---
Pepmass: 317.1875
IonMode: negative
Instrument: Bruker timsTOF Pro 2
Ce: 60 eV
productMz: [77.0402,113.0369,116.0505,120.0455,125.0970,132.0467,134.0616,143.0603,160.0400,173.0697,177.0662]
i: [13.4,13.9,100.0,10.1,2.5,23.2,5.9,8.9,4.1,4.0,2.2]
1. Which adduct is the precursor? [M-H]-
2. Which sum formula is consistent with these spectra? C18H26N2O3
3. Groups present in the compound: amide; alcohol; benzene ring
4. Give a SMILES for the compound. CC(O)(CNC(=O)CNC(=O)c1ccccc1)C1CCCCC1
